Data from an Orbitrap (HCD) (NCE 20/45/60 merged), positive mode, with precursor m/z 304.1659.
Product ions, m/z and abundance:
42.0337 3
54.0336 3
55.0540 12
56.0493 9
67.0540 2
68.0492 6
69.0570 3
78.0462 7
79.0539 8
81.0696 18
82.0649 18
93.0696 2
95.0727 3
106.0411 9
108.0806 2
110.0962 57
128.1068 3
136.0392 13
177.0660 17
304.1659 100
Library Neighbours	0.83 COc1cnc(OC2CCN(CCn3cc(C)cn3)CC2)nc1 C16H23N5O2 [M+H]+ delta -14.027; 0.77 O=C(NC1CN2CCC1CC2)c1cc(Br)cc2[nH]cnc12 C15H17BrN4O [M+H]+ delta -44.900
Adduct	[M+H]+
Formula	C16H21N3O3
Smiles	CN(C(=O)Cc1ccc([N+](=O)[O-])cc1)C1CN2CCC1CC2
